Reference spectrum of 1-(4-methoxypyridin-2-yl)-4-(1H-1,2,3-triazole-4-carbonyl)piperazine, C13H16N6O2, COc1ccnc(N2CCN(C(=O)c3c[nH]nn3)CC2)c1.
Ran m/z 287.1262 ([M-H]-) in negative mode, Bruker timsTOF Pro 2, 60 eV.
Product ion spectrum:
High, >30%: [108.033]
Mid, 5-30%: [107.025 [C5H3N2O-], 121.040 [C6H5N2O-]]
Low, <5%: [109.041 [C5H5N2O-], 123.058 [C6H7N2O-]]
Ion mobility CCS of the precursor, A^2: 174.8
